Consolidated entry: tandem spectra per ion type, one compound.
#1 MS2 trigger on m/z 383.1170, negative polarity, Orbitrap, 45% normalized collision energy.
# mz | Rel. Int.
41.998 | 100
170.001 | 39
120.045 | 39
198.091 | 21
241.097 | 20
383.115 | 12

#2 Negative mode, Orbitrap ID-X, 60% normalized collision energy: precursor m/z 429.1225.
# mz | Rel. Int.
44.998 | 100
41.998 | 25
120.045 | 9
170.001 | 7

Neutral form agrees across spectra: 384.1243 from 383.1170 as [M-H]-, 384.1243 from 429.1225 as [M+HCOO]-.
1. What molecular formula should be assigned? C21H21ClN2O3
2. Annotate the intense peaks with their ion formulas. from the [M-H]- precursor, 198.091 C13H12NO-, 170.001 C7H5ClNO2-, 120.045 C7H6NO-, 41.998 CNO-
3. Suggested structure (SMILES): COc1cc(Cl)ccc1C(=O)N1CC2CC(NC(=O)c3ccccc3)C1C2
